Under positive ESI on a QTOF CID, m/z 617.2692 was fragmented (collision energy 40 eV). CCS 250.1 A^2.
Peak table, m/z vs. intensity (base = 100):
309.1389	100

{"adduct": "[2M+H]+", "formula": "C14H20N4O2S", "precursor_ion": "C28H41N8O4S2+"}
